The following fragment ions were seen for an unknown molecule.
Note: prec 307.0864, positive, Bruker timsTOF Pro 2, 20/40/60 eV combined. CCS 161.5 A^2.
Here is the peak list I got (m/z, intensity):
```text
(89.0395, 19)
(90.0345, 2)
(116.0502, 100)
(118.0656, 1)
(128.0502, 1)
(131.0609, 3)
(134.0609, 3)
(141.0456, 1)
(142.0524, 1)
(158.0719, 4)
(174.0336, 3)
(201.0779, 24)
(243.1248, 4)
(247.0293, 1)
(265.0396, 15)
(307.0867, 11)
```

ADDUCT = [M+H]+
FORMULA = C13H14N4O3S
SMILES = CCCn1c(O)nnc1S(=O)(=O)Cc1ccccc1C#N
